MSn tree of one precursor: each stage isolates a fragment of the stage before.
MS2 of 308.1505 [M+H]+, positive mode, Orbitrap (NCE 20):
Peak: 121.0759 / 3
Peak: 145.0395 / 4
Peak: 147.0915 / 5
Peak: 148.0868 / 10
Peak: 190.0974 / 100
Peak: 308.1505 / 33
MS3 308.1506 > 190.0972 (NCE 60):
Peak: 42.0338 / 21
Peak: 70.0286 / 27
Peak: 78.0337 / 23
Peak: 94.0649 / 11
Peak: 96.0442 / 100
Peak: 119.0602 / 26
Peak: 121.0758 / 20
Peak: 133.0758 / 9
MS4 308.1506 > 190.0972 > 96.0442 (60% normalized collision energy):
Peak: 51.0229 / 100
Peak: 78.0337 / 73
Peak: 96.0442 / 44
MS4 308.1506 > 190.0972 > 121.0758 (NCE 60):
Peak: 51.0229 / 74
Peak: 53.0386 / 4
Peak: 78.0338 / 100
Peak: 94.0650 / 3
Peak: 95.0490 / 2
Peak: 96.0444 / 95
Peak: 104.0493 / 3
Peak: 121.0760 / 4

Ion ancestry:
C17H18N5O+ -(C7H6N2)-> C10H12N3O+ -(C3H3NO)-> C7H9N2+
Q: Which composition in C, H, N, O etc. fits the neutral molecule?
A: C17H17N5O
Q: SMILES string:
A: c1ccc(-c2noc(N3CCN(c4ccccn4)CC3)n2)cc1
Q: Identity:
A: 1-(3-PHENYL-1,2,4-OXADIAZOL-5-YL)-4-(PYRIDIN-2-YL)PIPERAZINE
